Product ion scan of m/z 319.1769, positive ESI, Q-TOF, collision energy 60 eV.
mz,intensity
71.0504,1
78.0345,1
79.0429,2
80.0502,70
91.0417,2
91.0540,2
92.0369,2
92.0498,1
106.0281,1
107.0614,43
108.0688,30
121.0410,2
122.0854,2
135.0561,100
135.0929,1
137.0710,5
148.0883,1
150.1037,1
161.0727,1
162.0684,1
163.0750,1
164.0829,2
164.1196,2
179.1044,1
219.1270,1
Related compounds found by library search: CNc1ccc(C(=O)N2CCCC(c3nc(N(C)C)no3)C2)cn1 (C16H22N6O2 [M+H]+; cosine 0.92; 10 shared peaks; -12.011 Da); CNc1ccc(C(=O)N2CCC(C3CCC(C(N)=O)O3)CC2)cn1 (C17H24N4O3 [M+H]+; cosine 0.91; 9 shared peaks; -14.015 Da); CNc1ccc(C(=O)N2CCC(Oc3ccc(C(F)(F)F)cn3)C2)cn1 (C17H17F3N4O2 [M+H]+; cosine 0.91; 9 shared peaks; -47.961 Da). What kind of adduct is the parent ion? [M+H]+. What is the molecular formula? C16H22N4O3. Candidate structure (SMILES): CNc1ccc(C(=O)N2CCN(C(=O)C3CCCO3)CC2)cn1.
